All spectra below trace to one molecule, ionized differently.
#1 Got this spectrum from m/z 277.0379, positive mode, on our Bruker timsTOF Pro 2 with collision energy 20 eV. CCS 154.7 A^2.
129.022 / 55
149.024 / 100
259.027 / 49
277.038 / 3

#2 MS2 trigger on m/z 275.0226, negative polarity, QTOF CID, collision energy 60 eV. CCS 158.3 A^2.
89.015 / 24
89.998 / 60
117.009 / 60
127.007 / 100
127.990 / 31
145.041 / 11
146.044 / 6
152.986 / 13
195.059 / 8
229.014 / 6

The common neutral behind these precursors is 276.0306 from 277.0379 as [M+H]+; 276.0299 from 275.0226 as [M-H]-.
{"formula": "C13H9ClN2O3", "fragments": "from the [M+H]+ precursor, 259.027 C13H8ClN2O2+, 149.024 C8H5O3+, 129.022 C5H6ClN2+", "smiles": "O=C(O)c1ccccc1C(=O)Nc1ccc(Cl)cn1"}
